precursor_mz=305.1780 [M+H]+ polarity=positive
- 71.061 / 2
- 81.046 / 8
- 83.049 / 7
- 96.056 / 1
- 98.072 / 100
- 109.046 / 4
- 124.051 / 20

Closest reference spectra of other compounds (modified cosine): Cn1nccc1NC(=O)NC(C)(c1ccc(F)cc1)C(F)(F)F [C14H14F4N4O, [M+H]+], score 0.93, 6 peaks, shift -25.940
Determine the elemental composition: C16H21FN4O
Diagnostic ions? 109.046 = fluorobenzyl
Structure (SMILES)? CC(C)C(Cc1ccc(F)cc1)NC(=O)Nc1ccnn1C
Instrument: Bruker timsTOF Pro 2
Collision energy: 40 eV
CCS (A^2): 170.7
